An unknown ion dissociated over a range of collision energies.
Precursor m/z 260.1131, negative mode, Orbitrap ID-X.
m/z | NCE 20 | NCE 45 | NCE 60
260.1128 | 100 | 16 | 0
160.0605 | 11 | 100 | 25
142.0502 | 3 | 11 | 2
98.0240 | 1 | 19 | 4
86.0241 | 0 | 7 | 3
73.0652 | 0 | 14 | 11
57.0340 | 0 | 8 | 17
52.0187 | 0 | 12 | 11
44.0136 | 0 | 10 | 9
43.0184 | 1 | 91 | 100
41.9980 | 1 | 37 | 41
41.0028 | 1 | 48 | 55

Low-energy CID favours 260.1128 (C11H18NO6-), whereas high-energy CID favours 43.0184 (C2H3O-).
1. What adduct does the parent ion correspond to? [M-H]-
2. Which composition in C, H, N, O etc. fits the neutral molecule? C11H19NO6
3. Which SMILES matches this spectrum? CC(C)(C)OC(=O)N1CC(CO)OC(C(=O)O)C1
